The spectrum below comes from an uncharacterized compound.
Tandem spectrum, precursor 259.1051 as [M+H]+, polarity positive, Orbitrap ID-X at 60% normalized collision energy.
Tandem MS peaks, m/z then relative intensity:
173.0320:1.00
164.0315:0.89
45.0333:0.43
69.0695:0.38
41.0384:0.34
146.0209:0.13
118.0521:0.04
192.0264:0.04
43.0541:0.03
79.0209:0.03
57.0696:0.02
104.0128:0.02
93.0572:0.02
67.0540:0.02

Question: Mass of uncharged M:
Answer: 258.0980
Question: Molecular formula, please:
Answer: C12H13F3N2O
Question: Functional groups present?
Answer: pyridine; trifluoromethyl
Question: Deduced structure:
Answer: CC(C)C1COC(c2cc(C(F)(F)F)ccn2)=N1
